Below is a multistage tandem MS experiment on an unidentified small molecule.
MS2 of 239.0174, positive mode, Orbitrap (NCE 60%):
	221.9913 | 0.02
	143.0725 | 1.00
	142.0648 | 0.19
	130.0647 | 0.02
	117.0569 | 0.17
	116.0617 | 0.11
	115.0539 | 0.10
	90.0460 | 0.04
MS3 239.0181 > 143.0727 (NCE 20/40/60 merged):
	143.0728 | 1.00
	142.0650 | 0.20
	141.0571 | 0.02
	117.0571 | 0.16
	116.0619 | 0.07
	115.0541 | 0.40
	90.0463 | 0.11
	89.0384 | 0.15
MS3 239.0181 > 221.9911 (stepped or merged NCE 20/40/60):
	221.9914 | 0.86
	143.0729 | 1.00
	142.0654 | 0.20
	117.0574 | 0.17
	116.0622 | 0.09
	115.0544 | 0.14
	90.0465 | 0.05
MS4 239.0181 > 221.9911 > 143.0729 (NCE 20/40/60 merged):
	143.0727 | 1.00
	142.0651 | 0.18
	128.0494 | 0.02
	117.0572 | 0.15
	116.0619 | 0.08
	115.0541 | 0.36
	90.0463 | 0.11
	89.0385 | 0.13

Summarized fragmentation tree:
C10H12BrN2+ -(BrH3N)-> C10H9N+
C10H12BrN2+ -(H3N)-> C10H9BrN+ -(Br)-> C10H9N+
1. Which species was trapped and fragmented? [M+H]+
2. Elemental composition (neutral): C10H11BrN2
3. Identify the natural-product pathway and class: Alkaloids > Tryptophan alkaloids > Simple indole alkaloids
4. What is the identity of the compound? 2-(6-bromo-1H-indol-3-yl)ethanamine
5. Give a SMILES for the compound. NCCc1c[nH]c2cc(Br)ccc12
6. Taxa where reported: Didemnum candidum
